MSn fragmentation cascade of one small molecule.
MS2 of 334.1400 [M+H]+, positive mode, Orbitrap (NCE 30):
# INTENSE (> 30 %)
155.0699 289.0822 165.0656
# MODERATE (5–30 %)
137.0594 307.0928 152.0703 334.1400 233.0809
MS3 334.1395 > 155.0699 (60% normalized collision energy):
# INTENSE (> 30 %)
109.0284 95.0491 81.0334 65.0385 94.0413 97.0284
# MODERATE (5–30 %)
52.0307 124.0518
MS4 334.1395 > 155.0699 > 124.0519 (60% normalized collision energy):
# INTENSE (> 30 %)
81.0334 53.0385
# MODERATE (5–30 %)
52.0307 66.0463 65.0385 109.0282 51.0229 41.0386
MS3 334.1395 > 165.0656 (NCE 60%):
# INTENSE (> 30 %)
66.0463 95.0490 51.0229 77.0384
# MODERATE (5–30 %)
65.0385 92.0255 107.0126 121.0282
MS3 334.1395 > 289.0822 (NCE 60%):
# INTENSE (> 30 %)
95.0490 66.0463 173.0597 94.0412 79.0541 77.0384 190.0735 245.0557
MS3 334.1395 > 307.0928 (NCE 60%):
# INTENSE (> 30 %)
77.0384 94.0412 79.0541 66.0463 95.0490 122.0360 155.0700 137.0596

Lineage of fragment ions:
C16H20N3O5+ -(C2H7N)-> C14H13N2O5+
- Neutral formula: C16H19N3O5
- Can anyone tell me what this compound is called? 1-(3,4-DIMETHOXYPHENYL)-N-ETHYL-6-METHOXY-4-OXO-1,4-DIHYDROPYRIDAZINE-3-CARBOXAMIDE
- Assigned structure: COc1cc(-n2nc(C(=O)NCC)c(=O)cc2OC)ccc1OC
